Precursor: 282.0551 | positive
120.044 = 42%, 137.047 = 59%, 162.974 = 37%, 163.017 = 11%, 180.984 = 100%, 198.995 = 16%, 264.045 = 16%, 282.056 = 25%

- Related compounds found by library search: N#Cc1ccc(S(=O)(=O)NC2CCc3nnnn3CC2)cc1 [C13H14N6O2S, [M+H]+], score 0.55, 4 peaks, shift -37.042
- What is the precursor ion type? [M+H]+
- Which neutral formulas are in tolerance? C7H14ClF2NO6 (+0.2 ppm), C11H11N3O4S (+2.8 ppm), C10H16ClNO4S (-3.7 ppm); 23 CHNOPSFCl formulas within 5 ppm
- State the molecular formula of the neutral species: C11H11N3O4S
- Identify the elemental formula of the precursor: C11H12N3O4S+
- Please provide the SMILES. Cn1ccc(S(=O)(=O)Nc2cccc(C(=O)O)c2)n1
- Instrument: Orbitrap ID-X
- CE: 20% (normalized)
